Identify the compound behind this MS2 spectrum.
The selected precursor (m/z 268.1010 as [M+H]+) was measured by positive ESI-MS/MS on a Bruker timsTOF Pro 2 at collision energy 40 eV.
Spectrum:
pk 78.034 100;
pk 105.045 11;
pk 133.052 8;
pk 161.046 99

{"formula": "C11H11F2N5O", "groups": "amide; pyridine; pyrrolidine", "name": "3,3-difluoro-1-{3-methyl-3H-[1,2,3]triazolo[4,5-b]pyridine-7-carbonyl}pyrrolidine", "smiles": "Cn1nnc2c(C(=O)N3CCC(F)(F)C3)ccnc21"}
